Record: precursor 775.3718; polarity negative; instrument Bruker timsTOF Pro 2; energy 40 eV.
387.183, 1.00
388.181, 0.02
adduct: [2M-H]-
formula: C20H25FN4O3
